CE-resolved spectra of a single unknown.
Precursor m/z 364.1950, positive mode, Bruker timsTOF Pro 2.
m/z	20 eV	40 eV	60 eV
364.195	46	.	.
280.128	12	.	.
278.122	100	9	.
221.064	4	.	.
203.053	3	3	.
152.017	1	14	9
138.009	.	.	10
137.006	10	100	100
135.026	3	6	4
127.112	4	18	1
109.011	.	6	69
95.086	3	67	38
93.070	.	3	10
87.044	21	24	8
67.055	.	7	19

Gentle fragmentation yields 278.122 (C15H20NO2S+) as the main ion, while stronger fragmentation makes 137.006 (C7H5OS+) the main ion.
Question: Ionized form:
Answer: [M+H]+
Question: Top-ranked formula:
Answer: C20H29NO3S
Question: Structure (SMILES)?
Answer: COC1C(C)C(NC(=O)c2ccccc2SCC2CCCO2)C1(C)C
